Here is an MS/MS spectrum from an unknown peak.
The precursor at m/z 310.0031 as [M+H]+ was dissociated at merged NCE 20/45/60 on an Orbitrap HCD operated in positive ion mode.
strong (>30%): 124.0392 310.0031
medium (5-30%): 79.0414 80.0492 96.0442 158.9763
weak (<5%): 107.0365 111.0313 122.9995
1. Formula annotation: C14H9Cl2NO3
2. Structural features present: ester, ketone, benzene ring, pyridine, aryl chloride
3. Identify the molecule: 2-(3,4-dichlorophenyl)-2-oxoethyl isonicotinate
4. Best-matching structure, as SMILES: c1cc(Cl)c(Cl)cc1C(=O)COC(=O)c1ccncc1
